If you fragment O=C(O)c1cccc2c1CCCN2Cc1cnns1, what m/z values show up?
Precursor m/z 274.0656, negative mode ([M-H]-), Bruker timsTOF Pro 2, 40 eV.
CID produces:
  mz:116.051 rel_int:0.05
  mz:128.050 rel_int:0.07
  mz:130.066 rel_int:0.72
  mz:131.074 rel_int:0.24
  mz:140.051 rel_int:0.06
  mz:142.065 rel_int:0.10
  mz:144.082 rel_int:0.29
  mz:156.081 rel_int:0.14
  mz:166.066 rel_int:0.06
  mz:168.081 rel_int:0.06
  mz:172.024 rel_int:0.05
  mz:173.031 rel_int:1.00
  mz:174.041 rel_int:0.49
  mz:176.054 rel_int:0.05
  mz:185.030 rel_int:0.11
  mz:198.038 rel_int:0.21
  mz:199.046 rel_int:0.05
  mz:200.054 rel_int:0.50
  mz:202.070 rel_int:0.05
Collision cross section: 167.5
